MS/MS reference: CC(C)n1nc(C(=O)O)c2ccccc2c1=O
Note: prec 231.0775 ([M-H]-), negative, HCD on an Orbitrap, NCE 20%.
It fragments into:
Major (30-100%) | 102.0347
Moderate (5-30%) | 146.0245, 187.0873
